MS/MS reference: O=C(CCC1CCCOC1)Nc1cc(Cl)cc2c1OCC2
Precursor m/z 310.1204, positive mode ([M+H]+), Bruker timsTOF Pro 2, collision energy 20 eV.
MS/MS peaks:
310.1207:43
170.0372:27
141.0915:87
123.0811:8
97.0651:100
95.0858:6
